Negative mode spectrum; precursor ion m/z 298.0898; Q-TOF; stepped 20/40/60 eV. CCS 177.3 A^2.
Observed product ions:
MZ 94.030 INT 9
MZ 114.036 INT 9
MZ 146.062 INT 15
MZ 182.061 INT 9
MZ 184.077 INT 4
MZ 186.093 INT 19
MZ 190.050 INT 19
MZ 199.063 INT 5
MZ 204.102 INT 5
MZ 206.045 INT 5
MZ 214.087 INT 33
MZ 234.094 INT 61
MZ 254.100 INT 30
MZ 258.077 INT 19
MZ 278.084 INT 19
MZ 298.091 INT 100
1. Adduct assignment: [M-H]-
2. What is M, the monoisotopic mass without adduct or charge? 299.0969
3. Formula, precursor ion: C14H14F2NO4-
4. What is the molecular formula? C14H15F2NO4
5. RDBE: 7
6. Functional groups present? carboxylic acid, amide, methoxy, benzene ring
7. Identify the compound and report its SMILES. c1c(COC)cc(C(=O)O)cc1NC(=O)C1(C)CC1(F)F
8. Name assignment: 3-(2,2-difluoro-1-methylcyclopropaneamido)-5-(methoxymethyl)benzoic acid
